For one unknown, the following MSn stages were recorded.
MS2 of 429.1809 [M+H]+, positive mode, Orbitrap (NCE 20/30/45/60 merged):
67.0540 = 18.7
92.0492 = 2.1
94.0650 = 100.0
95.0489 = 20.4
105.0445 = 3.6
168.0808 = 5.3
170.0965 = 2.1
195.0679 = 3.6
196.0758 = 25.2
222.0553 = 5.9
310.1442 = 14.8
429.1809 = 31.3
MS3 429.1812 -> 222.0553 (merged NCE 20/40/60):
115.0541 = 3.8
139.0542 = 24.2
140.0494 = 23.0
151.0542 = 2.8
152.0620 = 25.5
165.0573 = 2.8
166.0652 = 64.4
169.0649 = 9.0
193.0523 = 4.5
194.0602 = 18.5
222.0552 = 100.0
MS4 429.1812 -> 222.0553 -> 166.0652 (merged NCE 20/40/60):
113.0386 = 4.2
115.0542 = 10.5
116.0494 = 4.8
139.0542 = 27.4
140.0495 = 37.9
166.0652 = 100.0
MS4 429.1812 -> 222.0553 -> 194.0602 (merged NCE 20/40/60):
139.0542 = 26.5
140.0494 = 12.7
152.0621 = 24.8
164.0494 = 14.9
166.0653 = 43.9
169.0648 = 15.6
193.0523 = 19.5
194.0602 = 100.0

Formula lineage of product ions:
C26H25N2O4+ -(C12H17NO2)-> C14H8NO2+ -(C2O2)-> C12H8N+
C26H25N2O4+ -(C12H17NO2)-> C14H8NO2+ -(CO)-> C13H8NO+
So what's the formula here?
C26H24N2O4
What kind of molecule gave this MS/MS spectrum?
Organic oxygen compounds > Organooxygen compounds > Carbonyl compounds
Annotated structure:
C(=O)(c1ccc(-c2ccc(NC(=O)Nc3ccccc3)cc2)cc1)C1CCCC1C(=O)O
